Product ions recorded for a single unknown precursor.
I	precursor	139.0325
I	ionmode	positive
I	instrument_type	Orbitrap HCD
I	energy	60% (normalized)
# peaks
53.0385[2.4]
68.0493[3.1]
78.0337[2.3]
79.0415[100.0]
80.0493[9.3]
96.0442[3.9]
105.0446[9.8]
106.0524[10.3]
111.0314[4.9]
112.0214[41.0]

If [M+H]+ is correct, the neutral compound is 139.0325 - 1.0073 = 138.0252 Da.
Only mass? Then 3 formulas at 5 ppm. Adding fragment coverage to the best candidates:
C6H6N2S +0.4 ppm, 95%
C5H8ClFO +3.3 ppm, 0%
C4H8FO2P +4.6 ppm, 1%
For C6H6N2S, m/z 79.0415 corresponds to C5H5N+; C4H8FO2P offers no such fragment.
The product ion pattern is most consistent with C6H6N2S (mass error +0.4 ppm, RDBE 5).
The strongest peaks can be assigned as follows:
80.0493 C5H6N+, loss of CHNS
79.0415 C5H5N+, loss of CH2NS
Substructure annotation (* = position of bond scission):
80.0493 *c1ccncc1
79.0415 *c1ccncc1
Compound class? Pyridines and derivatives
The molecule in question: Thioisonicotinamide (C6H6N2S), SMILES NC(=S)c1ccncc1.
